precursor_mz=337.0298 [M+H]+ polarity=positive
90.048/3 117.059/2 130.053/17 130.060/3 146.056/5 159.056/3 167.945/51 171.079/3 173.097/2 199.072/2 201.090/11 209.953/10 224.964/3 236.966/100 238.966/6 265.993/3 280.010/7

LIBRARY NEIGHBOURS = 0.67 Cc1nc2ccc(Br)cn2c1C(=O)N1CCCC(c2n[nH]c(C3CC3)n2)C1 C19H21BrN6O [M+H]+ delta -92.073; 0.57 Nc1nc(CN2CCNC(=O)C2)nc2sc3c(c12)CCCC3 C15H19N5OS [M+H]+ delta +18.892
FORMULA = C13H13BrN4O2
FRAGMENTS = 280.010 C11H11BrN3O+; 265.993 C10H9BrN3O+; 236.966 C9H6BrN2O+; 159.056 C9H7N2O+; 130.053 C8H6N2+
SMILES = Cn1c(N2CCNC(=O)C2)nc2ccc(Br)cc2c1=O
INSTRUMENT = Bruker timsTOF Pro 2
COLLISION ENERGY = 60 eV
CCS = 165.9
